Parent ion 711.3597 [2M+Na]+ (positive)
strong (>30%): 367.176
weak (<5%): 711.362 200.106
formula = C18H24N4O3
precursor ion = C36H48N8NaO6+
smiles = Cc1ccc(C2CCCCCN2C(=O)c2cn(C3CCOC3)nn2)o1
instrument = Bruker timsTOF Pro 2
collision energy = stepped 20/40/60 eV
ccs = 277.5
